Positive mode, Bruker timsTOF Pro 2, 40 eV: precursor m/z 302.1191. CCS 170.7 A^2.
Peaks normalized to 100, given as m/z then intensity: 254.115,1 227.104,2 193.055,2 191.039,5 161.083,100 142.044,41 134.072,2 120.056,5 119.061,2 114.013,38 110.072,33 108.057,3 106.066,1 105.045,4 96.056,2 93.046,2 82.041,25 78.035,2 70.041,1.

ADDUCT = [M+H]+
FORMULA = C13H15N7S
SMILES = CCn1ncnc1CSc1nnc(-c2cccnc2)n1C
